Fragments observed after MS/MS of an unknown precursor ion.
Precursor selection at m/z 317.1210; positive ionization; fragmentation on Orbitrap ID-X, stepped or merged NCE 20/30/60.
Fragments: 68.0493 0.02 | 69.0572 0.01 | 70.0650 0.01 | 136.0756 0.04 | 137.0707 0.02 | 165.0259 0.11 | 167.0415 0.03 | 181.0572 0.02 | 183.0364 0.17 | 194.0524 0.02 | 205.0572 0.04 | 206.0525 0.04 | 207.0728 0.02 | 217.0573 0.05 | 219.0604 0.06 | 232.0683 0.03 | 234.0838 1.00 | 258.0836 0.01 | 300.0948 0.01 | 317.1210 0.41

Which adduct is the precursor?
[M+H]+
Top-ranked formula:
C16H14F2N4O
Tentative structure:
Cc1cc(C2CCCN2c2cnc3cc(F)c(F)cc3n2)no1
